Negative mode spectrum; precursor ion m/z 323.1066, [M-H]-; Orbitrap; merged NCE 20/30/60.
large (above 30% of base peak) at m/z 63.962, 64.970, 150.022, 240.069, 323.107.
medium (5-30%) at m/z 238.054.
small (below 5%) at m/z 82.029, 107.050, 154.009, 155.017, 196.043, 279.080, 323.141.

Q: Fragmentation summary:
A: 279.080 C13H15N2O3S-, 240.069 C11H14NO3S-, 238.054 C11H12NO3S-, 150.022 C4H8NO3S-, 64.970 HO2S-, 63.962 O2S-
Q: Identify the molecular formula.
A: C15H20N2O4S
Q: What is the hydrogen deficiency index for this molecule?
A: 7
Q: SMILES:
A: Cc1ccc(S(=O)(=O)N2CCOCC2)cc1C(=O)NC1CC1
